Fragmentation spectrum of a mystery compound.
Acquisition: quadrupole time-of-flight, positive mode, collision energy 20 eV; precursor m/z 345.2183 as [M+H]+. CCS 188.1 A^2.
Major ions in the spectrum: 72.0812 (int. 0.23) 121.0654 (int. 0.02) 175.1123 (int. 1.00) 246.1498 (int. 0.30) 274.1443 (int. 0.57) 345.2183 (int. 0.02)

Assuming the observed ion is [M+H]+, M is 345.2183 - 1.0073 = 344.2110 Da.
Candidates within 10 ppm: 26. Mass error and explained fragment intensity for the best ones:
C13H28N8OS +1.0 ppm, 100%
C20H28N2O3 +3.0 ppm, 100%
C14H29N6O2P +6.0 ppm, 100%
C13H25FN8O2 +7.5 ppm, 100%
Rather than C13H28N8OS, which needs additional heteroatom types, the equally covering C20H28N2O3 is selected (+3.0 ppm, RDBE 8).
What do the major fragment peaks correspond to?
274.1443 C16H20NO3+, loss of pyrrolidine (C4H9N)
246.1498 C15H20NO2+, loss of C5H9NO
175.1123 C12H15O+, loss of C8H14N2O2
72.0812 C4H10N+, loss of C16H19NO3
Substructures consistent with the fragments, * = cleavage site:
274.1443 *C(=O)C(C)NC(=O)C1(c2ccc(OC)cc2)CCCC1
246.1498 *C(C)NC(=O)C1(c2ccc(OC)cc2)CCCC1
175.1123 *C1(c2ccc(OC)cc2)CCCC1
72.0812 *N1CCCC1
Pretty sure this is 1-(4-methoxyphenyl)-N-[1-oxo-1-(pyrrolidin-1-yl)propan-2-yl]cyclopentane-1-carboxamide, C20H28N2O3, SMILES COc1ccc(C2(C(=O)NC(C)C(=O)N3CCCC3)CCCC2)cc1.
